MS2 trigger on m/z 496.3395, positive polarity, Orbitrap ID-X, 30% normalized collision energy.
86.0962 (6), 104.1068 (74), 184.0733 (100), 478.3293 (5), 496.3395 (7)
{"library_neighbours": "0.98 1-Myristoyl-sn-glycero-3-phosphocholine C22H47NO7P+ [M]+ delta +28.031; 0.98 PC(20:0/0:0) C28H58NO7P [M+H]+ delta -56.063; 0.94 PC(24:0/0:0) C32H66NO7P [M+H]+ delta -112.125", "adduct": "[M]+", "formula": "C24H51NO7P+", "precursor_ion": "C24H51NO7P+", "neutral_losses": "H2O (water) to 478.3293", "diagnostic_ions": "184.0733 = phosphocholine head group; 104.1068 = choline", "smiles": "CCCCCCCCCCCCCCCC(=O)OCC(O)COP(=O)(O)OCC[N+](C)(C)C"}
